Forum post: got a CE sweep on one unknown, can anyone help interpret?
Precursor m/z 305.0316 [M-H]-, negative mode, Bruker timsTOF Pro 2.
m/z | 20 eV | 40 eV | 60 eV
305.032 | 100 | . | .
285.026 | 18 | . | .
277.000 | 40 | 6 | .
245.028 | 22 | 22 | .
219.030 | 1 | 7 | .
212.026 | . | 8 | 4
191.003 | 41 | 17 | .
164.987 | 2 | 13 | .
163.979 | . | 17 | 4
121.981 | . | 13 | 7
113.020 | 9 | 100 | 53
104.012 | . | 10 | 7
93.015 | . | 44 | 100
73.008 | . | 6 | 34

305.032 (C13H7F2N4OS-) is most intense at low collision energy but is overtaken by 93.015 (C6H2F-) at high collision energy.
Question: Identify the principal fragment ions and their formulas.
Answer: 285.026 C13H6FN4OS-; 277.000 C11H3F2N4OS-; 245.028 C11H3F2N4O-; 191.003 C7H3N4OS-; 164.987 C5HN4OS-; 163.979 C5N4OS-; 121.981 C4N3S-; 113.020 C6H3F2-
Question: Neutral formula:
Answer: C13H8F2N4OS
Question: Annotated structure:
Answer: N#Cc1c(NC(=O)c2cccc(F)c2F)nc2n1CCS2
